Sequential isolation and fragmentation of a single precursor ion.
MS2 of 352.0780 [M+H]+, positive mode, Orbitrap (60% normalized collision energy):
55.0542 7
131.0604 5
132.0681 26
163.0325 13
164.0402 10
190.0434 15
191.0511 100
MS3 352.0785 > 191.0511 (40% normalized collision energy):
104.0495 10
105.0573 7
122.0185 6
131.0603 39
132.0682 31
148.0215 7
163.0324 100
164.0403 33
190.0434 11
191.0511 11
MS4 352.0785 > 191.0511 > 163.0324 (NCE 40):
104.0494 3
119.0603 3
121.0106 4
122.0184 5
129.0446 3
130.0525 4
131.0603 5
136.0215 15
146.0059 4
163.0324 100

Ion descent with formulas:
C15H18N3O3S2+ -(C6H9O3S)-> C9H9N3S+ -(CH2N)-> C8H7N2S+
Formula	C15H17N3O3S2
Smiles	C=CCCC(=O)Nc1nc(-c2ccc(NS(C)(=O)=O)cc2)cs1
